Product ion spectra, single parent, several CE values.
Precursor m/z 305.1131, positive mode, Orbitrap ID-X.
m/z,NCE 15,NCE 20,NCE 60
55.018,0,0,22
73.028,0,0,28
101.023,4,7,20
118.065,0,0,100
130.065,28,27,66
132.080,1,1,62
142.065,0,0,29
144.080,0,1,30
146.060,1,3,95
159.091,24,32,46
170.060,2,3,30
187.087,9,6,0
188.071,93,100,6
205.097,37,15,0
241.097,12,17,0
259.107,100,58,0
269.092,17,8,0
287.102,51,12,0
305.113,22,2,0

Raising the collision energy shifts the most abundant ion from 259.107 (C14H15N2O3+) to 118.065 (C8H8N+).
Q: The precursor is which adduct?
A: [M+H]+
Q: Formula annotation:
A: C15H16N2O5
Q: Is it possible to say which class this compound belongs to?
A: Amino acids, peptides, and analogues
Q: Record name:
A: N-(3-carboxypropanoyl)tryptophan
Q: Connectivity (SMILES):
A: O=C(O)CCC(=O)NC(Cc1c[nH]c2ccccc12)C(=O)O
Q: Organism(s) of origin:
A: Glycine max
